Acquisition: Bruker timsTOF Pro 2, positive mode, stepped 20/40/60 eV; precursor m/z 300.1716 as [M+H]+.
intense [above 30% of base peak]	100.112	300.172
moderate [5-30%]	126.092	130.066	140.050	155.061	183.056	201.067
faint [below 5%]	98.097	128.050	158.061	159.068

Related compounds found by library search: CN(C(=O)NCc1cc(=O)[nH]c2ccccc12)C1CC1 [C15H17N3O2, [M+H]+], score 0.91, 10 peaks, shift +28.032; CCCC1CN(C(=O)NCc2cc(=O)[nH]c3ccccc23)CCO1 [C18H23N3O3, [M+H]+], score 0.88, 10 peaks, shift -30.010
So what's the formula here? C17H21N3O2
Any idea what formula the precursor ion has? C17H22N3O2+
Annotation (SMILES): C=C(C)CN(CC)C(=O)NCc1cc(=O)[nH]c2ccccc12
